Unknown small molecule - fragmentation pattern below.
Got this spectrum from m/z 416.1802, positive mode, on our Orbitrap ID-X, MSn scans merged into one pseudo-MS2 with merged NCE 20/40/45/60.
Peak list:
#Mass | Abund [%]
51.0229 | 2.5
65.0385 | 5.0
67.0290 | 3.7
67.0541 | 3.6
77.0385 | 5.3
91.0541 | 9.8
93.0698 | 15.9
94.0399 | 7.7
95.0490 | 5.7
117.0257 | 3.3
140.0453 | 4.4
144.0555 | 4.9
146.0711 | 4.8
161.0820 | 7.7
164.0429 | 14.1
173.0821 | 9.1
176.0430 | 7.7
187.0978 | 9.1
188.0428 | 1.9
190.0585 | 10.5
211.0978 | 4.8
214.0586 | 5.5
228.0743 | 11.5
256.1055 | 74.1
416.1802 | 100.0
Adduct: [M+H]+
Fragments: 256.1055 C12H13F3N3+, 164.0429 C5H5F3N3+, 93.0698 C7H9+
Formula: C20H20F3N7
Rdbe: 13
Groups: pyridine, pyrrolidine, pyrimidine, trifluoromethyl
Smiles: Cc1nc(N2CC3CC(C)N(c4nccc(C(F)(F)F)n4)C3C2)c2ccncc2n1
